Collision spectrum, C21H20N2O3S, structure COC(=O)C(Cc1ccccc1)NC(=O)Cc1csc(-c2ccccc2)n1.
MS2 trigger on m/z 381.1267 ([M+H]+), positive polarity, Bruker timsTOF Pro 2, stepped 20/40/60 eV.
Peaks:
70.9956 5
103.0546 7
104.0503 12
120.0813 38
121.0697 11
174.0380 100
180.1024 9
202.0329 40
321.1060 54
349.1014 3
363.1174 3
381.1273 84
